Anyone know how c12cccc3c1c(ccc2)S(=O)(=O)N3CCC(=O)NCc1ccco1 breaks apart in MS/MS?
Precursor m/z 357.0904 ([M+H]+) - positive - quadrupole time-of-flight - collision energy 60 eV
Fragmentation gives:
81.034;100, 127.055;29, 154.065;11, 173.030;4, 218.028;5
CCS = 178.0
